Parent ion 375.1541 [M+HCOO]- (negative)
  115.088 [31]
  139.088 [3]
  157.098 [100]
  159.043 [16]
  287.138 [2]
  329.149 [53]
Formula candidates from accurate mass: C16H21F3N2O2 (+1.2 ppm), C11H19FN8O3 (-1.6 ppm), C14H26F3O3P (-3.8 ppm), C9H18F4N8O (+5.8 ppm), C11H28ClN4O3P (-8.7 ppm); 46 CHNOPSFCl formulas within 10 ppm. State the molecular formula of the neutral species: C16H21F3N2O2. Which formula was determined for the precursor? C17H22F3N2O4-. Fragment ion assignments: 329.149 C16H20F3N2O2-, 159.043 C8H6F3-, 157.098 C7H13N2O2-, 115.088 C5H11N2O-. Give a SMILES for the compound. CC(=O)NC(C(=O)NCCc1ccc(C(F)(F)F)cc1)C(C)C. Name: 2-acetamido-3-methyl-N-{2-[4-(trifluoromethyl)phenyl]ethyl}butanamide. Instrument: Bruker timsTOF Pro 2. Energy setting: 20/40/60 eV combined. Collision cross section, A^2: 184.8.
